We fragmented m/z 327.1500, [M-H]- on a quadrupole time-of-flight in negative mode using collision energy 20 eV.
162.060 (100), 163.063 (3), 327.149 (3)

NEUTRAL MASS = 328.1569
FORMULA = C14H24N4O3S
SMILES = CC1CN(C(=O)Nc2cn(C)nc2C(C)C)CCS(=O)(=O)C1
